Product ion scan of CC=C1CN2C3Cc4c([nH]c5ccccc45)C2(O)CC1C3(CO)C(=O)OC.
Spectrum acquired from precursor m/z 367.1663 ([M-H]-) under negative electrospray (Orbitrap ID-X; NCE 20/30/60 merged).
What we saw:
strong, 30-100%: 119.0495; 321.1235
medium, 5-30%: 41.9980; 145.0287; 158.0602; 162.0552; 175.0868; 182.0602; 201.0660; 337.1549
weak, 0-5%: 154.0655; 181.0762; 183.0551; 367.1650
